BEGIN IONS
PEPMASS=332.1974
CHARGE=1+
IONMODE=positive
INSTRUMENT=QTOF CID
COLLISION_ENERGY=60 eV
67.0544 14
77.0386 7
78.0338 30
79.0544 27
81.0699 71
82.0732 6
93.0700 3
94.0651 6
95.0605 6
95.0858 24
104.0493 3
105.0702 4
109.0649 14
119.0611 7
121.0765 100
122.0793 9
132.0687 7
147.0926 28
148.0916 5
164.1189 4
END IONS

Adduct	[M+H]+
Neutral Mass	331.1896
Precursor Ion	C18H26N3O3+
Fragments	121.0765 C7H9N2+, 81.0699 C6H9+, 78.0338 C5H4N+
Formula	C18H25N3O3
Rdbe	8
Groups	carboxylic acid; amide; aniline nitrogen; pyridine; piperazine
Smiles	O=C(O)CC1(CC(=O)N2CCN(c3ccccn3)CC2)CCCC1
